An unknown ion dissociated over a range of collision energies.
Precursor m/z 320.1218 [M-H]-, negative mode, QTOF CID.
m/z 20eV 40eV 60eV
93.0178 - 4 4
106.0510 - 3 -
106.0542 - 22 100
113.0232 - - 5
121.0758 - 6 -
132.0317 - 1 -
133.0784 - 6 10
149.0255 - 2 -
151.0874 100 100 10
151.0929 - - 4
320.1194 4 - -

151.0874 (C8H11N2O-) is most intense at low collision energy but is overtaken by 106.0542 (C6H6N2-) at high collision energy.
FRAGMENTS: 151.0874 C8H11N2O-, 106.0542 C6H6N2-
FORMULA: C16H17F2N3O2
SMILES: [nH]1cc(C2OCCCC2C(=O)NCc2cc(F)ccc2F)cn1
